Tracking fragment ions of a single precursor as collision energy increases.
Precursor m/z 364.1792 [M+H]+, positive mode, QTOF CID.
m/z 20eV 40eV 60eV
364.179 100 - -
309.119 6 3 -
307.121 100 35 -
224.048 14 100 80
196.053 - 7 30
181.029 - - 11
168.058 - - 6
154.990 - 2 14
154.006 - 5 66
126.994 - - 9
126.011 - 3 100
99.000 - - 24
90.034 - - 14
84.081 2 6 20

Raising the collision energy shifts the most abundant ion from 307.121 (C16H20ClN2O2+) to 126.011 (C6H5ClN+).
Question: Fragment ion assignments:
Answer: 307.121 C16H20ClN2O2+; 224.048 C11H11ClNO2+; 196.053 C10H11ClNO+; 154.006 C7H5ClNO+; 126.011 C6H5ClN+; 90.034 C6H4N+; 84.081 C5H10N+
Question: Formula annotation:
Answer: C19H26ClN3O2
Question: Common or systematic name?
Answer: 2-chloro-N-cyclopropyl-5-(2-methylpropanamido)-N-[(pyrrolidin-2-yl)methyl]benzamide
Question: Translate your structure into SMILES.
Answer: CC(C)C(=O)Nc1ccc(Cl)c(C(=O)N(CC2CCCN2)C2CC2)c1
